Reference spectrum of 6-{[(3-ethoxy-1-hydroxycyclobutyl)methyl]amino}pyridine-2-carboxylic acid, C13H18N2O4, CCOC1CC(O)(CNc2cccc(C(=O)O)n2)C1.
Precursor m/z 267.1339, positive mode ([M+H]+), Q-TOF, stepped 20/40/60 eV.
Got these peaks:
83.0498,74 <C5H7O+>
103.0548,61
104.0506,69
105.0466,53 <C6H5N2+>
117.0581,63
130.0661,186
142.0536,461 <C9H6N2+>
155.0614,69 <C10H7N2+>
156.0690,131 <C10H8N2+>
157.0770,1000 <C10H9N2+>
159.0929,60 <C10H11N2+>
175.0875,184 <C10H11N2O+>
185.0719,381 <C11H9N2O+>
203.0826,767 <C11H11N2O2+>
249.1241,206 <C13H17N2O3+>
267.1343,281 <C13H19N2O4+>
CCS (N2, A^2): 160.8
